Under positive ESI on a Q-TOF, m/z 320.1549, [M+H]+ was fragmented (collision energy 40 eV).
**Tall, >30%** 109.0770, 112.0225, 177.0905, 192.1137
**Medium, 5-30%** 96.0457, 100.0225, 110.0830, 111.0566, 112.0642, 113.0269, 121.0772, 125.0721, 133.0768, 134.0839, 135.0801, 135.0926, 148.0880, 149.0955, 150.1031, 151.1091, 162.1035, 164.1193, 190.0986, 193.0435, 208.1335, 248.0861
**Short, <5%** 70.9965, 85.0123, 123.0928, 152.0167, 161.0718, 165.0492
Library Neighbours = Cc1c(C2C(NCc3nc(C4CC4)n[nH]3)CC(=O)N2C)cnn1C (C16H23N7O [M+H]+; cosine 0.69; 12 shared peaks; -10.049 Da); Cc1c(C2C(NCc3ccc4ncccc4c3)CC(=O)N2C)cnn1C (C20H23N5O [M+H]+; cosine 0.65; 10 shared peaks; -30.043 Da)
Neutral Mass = 319.1467
Formula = C15H21N5OS
Fragments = 192.1137 C10H14N3O+, 177.0905 C9H11N3O+, 164.1193 C9H14N3+, 150.1031 C8H12N3+, 135.0926 C8H11N2+, 133.0768 C8H9N2+, 112.0225 C5H6NS+, 109.0770 C6H9N2+
Smiles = Cc1csc(CNC2CC(=O)N(C)C2c2cnn(C)c2C)n1
